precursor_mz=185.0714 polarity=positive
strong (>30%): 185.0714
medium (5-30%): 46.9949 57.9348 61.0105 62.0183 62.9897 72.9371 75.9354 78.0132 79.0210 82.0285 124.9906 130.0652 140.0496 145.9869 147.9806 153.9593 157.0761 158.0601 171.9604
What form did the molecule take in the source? [M+H-H2O]+
What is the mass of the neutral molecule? 202.0742
Which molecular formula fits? C11H10N2O2
What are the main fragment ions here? 158.0601 C10H8NO+; 157.0761 C10H9N2+
What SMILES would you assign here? n1c2n(c(=O)c3ccccc13)CCC2O
Putative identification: Vasicinone
Instrument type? Orbitrap ID-X, MSn scans merged into one pseudo-MS2
Collision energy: NCE 20/40/45/60 merged
